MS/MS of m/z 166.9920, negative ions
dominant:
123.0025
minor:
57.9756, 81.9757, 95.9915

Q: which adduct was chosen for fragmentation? [M-H]-
State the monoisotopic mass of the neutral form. 167.9993
Elemental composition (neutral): C6H4N2O2S
Which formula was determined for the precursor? C6H3N2O2S-
Exercise: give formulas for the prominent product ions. 123.0025 C5H3N2S-
What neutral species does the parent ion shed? CO2 (carbon dioxide) to 123.0025
From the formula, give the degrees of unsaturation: 6
Groups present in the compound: carboxylic acid; imidazole; thiazole
Annotation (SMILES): O=C(O)c1csc2cncn12
MS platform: Orbitrap ID-X
Collision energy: NCE 20
